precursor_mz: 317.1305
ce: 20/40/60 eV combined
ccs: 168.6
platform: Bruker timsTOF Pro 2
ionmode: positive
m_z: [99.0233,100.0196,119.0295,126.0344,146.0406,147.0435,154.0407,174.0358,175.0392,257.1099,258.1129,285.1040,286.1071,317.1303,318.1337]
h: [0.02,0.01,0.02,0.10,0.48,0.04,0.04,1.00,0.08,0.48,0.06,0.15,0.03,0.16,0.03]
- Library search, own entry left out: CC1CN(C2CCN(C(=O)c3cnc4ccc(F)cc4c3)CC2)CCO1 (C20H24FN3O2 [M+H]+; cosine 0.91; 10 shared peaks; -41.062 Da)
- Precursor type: [M+H]+
- Composition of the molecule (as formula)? C17H17FN2O3
- Proposed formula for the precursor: C17H18FN2O3+
- Fragmentation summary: 285.1040 C16H14FN2O2+, 257.1099 C15H14FN2O+, 174.0358 C10H5FNO+, 146.0406 C9H5FN+, 126.0344 C9H4N+
- Proposed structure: COC(=O)C1CCCCN1C(=O)c1cc(F)cc2cccnc12
